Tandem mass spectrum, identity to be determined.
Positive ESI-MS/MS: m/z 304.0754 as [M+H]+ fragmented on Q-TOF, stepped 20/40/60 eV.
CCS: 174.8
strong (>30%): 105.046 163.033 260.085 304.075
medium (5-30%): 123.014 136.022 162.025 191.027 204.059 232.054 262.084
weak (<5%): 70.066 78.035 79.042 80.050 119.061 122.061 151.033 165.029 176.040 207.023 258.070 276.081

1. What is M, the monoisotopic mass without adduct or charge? 303.0678
2. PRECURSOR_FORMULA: C14H14N3O3S+
3. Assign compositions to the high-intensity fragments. 260.085 C13H14N3OS+, 163.033 C8H7N2S+, 162.025 C8H6N2S+
4. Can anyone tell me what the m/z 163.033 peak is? C8H7N2S+
5. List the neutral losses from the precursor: CO2 (carbon dioxide) to 260.085
6. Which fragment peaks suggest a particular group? 70.066 = pyrrolinium (proline/pyrrolidine immonium)
7. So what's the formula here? C14H13N3O3S
8. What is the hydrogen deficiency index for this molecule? 10
9. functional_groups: carboxylic acid, amide, pyridine, pyrrolidine, thiazole
10. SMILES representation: O=C(O)C1CCCN1C(=O)c1cnc(-c2ccncc2)s1
